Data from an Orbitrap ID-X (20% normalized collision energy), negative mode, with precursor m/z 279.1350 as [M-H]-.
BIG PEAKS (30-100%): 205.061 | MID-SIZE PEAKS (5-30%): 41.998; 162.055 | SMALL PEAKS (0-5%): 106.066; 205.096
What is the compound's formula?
C14H20N2O4
Output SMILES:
CC(C)(C)OC(=O)NC(Cc1cccc(N)c1)C(=O)O
